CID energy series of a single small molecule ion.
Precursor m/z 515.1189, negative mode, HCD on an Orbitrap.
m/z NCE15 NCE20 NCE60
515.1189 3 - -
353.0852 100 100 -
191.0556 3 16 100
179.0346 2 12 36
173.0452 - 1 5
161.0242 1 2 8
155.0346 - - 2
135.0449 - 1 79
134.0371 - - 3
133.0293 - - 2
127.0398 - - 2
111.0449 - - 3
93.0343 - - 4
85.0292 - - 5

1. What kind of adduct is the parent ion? [M-H]-
2. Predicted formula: C25H24O12
3. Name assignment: Dicaffeoylquinic acid
4. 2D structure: O=C(C=Cc1ccc(O)c(O)c1)OC1CC(O)(C(=O)O)CC(OC(=O)C=Cc2ccc(O)c(O)c2)C1O
5. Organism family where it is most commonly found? Asteraceae
